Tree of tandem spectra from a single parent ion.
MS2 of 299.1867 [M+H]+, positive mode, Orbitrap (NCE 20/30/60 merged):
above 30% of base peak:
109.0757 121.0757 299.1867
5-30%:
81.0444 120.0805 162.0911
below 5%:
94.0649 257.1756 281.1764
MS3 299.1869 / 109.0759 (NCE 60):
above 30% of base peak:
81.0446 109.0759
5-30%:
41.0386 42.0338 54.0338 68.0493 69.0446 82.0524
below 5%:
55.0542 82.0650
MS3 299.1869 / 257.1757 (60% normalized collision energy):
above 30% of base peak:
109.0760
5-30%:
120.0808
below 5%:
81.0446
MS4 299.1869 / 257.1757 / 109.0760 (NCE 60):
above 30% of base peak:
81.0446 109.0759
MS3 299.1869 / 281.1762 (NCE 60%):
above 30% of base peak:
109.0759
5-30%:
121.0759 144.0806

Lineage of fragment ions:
C17H23N4O+, minus C11H14N2O gives C6H9N2+
C17H23N4O+, minus C2H2O gives C15H21N4+, minus C9H12N2 gives C6H9N2+
C17H23N4O+, minus H2O gives C17H21N4+
1. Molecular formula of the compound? C17H22N4O
2. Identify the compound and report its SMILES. CC(=O)Nc1cccc(C(C)NCc2cnc3n2CCC3)c1
